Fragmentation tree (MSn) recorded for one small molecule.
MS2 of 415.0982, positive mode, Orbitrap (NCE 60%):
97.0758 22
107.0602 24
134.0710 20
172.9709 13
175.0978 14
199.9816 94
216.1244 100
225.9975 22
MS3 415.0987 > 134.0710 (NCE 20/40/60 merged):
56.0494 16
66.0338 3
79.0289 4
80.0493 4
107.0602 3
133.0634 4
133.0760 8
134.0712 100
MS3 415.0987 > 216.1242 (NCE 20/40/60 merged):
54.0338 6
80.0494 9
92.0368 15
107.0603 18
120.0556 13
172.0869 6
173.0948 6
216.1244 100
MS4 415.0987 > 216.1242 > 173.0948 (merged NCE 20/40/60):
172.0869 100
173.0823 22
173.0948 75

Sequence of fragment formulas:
C17H20BrN8+ -(C10H12BrN5)-> C7H8N3+
C17H20BrN8+ -(C6H6BrN3)-> C11H14N5+ -(CH3N2)-> C10H11N3+
Adduct	[M+H]+
Formula	C17H19BrN8
Smiles	Cc1cc(C)n(-c2ccc(N3CCN(c4ncc(Br)cn4)CC3)nn2)n1
